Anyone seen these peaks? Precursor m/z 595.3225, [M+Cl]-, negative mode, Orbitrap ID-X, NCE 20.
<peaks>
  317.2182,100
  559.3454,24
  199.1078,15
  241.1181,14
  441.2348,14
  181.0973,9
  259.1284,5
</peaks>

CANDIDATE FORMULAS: C25H48N6O8 (-0.5 ppm), C29H48F4N4S (-0.9 ppm), C24H43F3N10O2 (+1.5 ppm), C37H44N4O (+2.8 ppm); 87 CHNOPSFCl formulas within 5 ppm
FORMULA: C25H48N6O8
NP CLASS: Fatty acids; Fatty amides
SMILES: CC(=O)N(O)CCCCCNC(=O)CCC(=O)N(O)CCCCCNC(=O)CCC(=O)N(O)CCCCCN
NAME: deferoxamine
